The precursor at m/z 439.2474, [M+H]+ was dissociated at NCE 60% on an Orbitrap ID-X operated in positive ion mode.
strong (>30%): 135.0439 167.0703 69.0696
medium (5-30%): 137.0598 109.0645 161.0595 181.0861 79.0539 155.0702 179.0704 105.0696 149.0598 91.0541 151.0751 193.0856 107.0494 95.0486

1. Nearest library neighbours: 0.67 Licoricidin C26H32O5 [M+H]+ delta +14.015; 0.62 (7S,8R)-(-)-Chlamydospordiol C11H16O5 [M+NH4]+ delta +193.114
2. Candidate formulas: C25H36F2O2S (-0.6 ppm), C27H34O5 (-1.1 ppm), C22H34F4O4 (+1.8 ppm), C20H39FN2O3S2 (+3.4 ppm), C14H32FN10O3P (+4.7 ppm); 51 CHNOPSFCl formulas within 5 ppm
3. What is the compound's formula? C27H34O5
4. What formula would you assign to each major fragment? 167.0703 C9H11O3+, 137.0598 C8H9O2+, 135.0439 C8H7O2+, 109.0645 C7H9O+, 69.0696 C5H9+
5. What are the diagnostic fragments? 91.0541 = benzyl/tropylium; 69.0696 = prenyl cation
6. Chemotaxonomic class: Phenylpropanoids and polyketides > Isoflavonoids > O-methylated isoflavonoids
7. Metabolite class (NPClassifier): Shikimates and Phenylpropanoids > Isoflavonoids
8. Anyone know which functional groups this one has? phenol; methoxy; benzene ring; prenyl
9. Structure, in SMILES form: COc1cc2c(c(OC)c1CC=C(C)C)CC(c1ccc(O)c(CC=C(C)C)c1O)CO2
10. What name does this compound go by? Licorisoflavan A
11. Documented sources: Glycyrrhiza uralensis, Glycyrrhiza glabra, among others
